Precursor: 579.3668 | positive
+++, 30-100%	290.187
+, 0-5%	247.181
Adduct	[2M+H]+
Formula	C16H23N3O2
Precursor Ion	C32H47N6O4+
Fragments	290.187 C16H24N3O2+
Rdbe	7
Smiles	CCCc1ccc(C(=O)N2CCCN(C(N)=O)CC2)cc1
Instrument	Bruker timsTOF Pro 2
Collision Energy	20 eV
Ccs	238.2
